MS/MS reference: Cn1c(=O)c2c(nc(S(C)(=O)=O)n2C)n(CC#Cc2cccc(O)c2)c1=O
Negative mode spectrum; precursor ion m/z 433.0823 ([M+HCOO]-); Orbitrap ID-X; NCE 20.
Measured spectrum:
[192.0648, 3%]; [193.0728, 5%]; [257.0345, 13%]; [323.1139, 74%]; [387.0756, 100%]
